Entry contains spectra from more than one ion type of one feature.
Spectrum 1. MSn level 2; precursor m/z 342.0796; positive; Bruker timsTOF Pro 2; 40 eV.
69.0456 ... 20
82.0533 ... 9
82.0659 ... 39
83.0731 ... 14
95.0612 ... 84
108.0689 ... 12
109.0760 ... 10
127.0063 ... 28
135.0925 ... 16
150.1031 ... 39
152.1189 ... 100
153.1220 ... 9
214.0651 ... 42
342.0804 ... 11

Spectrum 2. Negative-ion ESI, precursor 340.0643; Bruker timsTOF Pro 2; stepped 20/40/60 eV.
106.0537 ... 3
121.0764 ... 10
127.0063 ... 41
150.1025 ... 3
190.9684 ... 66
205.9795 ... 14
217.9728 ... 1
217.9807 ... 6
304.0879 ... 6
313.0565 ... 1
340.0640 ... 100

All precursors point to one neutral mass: 341.0723 from 342.0796 as [M+H]+, 341.0716 from 340.0643 as [M-H]-.
Q: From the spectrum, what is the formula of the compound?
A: C13H16ClN5O2S
Q: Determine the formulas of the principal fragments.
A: from the [M-H]- precursor, 304.0879 C13H14N5O2S-; 205.9795 C5H5ClN3O2S-; 190.9684 C5H4ClN2O2S-; 127.0063 C5H4ClN2-; 121.0764 C7H9N2-
Q: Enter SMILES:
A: Nc1ncc(Cl)cc1S(=O)(=O)N1CCC(c2ncc[nH]2)CC1
